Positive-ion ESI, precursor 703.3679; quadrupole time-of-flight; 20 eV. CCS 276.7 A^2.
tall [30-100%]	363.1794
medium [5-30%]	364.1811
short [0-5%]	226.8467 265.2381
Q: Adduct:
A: [2M+Na]+
Q: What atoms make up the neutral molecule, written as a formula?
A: C19H24N4O2
Q: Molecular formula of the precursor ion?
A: C38H48N8NaO4+
Q: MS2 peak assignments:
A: 363.1794 C19H24N4NaO2+
